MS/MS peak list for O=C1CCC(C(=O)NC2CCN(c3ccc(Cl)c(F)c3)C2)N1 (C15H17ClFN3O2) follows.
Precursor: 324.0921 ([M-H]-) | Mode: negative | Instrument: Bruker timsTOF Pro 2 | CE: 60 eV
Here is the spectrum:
82.030 100 C4H4NO-
98.024 24 C4H4NO2-
102.035 25 C7H4N-
108.048 7
109.039 5 C5H5N2O-
109.042 35
114.033 6 C8H4N-
122.041 16 C7H5FN-
126.054 7 C6H8NO2-
127.049 2 C5H7N2O2-
144.005 10
158.018 89 C7H6ClFN-
Collision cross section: 179.6
